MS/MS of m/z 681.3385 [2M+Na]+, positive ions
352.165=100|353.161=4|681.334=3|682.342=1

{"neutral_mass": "329.1739", "formula": "C18H23N3O3", "instrument": "Bruker timsTOF Pro 2", "collision_energy": "stepped 20/40/60 eV", "ccs": "260.2"}
